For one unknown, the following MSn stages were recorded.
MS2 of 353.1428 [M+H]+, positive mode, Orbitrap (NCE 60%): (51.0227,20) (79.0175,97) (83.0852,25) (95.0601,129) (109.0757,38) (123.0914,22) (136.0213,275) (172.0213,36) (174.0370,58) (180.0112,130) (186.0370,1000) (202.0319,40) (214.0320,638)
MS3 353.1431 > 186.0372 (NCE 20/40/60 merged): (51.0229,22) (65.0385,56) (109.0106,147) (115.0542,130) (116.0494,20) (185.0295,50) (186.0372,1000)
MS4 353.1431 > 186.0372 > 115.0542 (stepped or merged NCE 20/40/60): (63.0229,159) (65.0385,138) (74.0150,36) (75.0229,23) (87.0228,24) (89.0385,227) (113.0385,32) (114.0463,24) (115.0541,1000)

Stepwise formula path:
C19H21N4OS+ -(C8H13N3O)-> C11H8NS+
Q: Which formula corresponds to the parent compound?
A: C19H20N4OS
Q: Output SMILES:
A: Cc1[nH]ncc1CCCNCc1ccc(-c2nc3ccccc3s2)o1
